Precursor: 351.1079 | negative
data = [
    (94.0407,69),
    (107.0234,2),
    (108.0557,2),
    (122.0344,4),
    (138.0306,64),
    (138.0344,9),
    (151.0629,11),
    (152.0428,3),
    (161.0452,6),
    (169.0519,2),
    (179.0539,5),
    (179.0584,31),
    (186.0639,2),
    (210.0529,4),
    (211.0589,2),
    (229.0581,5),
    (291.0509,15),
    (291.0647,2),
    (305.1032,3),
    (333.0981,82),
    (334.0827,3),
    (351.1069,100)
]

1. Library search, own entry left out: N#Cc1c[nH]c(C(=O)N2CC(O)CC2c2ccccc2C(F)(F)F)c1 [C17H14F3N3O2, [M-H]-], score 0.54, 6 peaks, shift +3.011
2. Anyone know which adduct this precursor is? [M-H]-
3. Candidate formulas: C16H15F3N4O2 (+1.3 ppm), C15H26Cl2N2OS (+2.5 ppm), C11H21F4N2O4P (-6.6 ppm), C12H11F3N10 (+8.9 ppm); 95 CHNOPSFCl formulas within 10 ppm
4. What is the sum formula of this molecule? C16H15F3N4O2
5. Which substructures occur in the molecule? amide; alcohol; benzene ring; pyrrolidine; trifluoromethyl
6. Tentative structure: c1(C(=O)N2CC(O)CC2c2cccc(C(F)(F)F)c2)nccnc1N
7. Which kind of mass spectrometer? Bruker timsTOF Pro 2
8. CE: stepped 20/40/60 eV
9. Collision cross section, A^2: 177.0
